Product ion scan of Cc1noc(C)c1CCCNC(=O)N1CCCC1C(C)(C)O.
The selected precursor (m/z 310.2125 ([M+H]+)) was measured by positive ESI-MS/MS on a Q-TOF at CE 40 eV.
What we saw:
large: m/z 112.1129 [C7H14N+]
medium: m/z 84.0812 [C5H10N+],95.0864 [C7H11+],97.0894 [C6H11N+]
small: m/z 96.0812 [C6H10N+],181.0980 [C9H13N2O2+]
